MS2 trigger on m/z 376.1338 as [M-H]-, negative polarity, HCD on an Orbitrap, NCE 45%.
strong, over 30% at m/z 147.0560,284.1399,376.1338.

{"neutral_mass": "377.1409", "candidate_formulas": "C18H23N3O4S (+0.4 ppm), C26H19NO2 (-1.3 ppm), C17H25ClFNO5 (+1.5 ppm), C19H24NO5P (+5.0 ppm); 51 CHNOPSFCl formulas within 5 ppm", "formula": "C18H23N3O4S", "fragments": "284.1399 C16H18N3O2-, 147.0560 C8H7N2O-", "smiles": "Cn1c(=O)[nH]c2ccc(C(=O)N3CCS(=O)(=O)C4(CCCCC4)C3)cc21", "name": "4-(3-methyl-2-oxo-2,3-dihydro-1H-1,3-benzodiazole-5-carbonyl)-1lambda6-thia-4-azaspiro[5.5]undecane-1,1-dione"}
